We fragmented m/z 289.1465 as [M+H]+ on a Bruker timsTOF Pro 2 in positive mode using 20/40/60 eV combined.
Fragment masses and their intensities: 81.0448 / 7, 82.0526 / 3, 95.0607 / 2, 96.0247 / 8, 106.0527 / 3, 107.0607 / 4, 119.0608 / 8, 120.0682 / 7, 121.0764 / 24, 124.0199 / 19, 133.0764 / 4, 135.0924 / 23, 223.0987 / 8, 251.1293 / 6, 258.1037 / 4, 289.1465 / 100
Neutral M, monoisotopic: 288.1386
Precursor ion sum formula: C15H18FN4O+
List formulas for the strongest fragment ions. 124.0199 C6H3FNO+; 121.0764 C7H9N2+; 119.0608 C7H7N2+
m/z 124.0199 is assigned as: C6H3FNO+
Q: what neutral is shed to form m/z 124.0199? C9H15N3
What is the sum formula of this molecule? C15H17FN4O
double_bond_equivalents: 9
What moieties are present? amide; pyridine; imidazole; aryl fluoride
Resolved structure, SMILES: CN(CC1CCn2ccnc2C1)C(=O)c1ccncc1F
Library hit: 3-fluoro-N-({5H,6H,7H,8H-imidazo[1,2-a]pyridin-7-yl}methyl)-N-methylpyridine-4-carboxamide
